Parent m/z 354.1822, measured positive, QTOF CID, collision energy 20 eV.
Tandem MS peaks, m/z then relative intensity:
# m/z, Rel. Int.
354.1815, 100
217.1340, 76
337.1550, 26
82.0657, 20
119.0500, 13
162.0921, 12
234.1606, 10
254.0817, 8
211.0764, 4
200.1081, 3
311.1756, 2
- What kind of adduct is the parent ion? [M+H]+
- Neutral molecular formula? C20H23N3O3
- Compound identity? 2-{[3-(4-aminopiperidine-1-carbonyl)phenyl]methoxy}benzamide
- Translate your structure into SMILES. NC(=O)c1ccccc1OCc1cccc(C(=O)N2CCC(N)CC2)c1
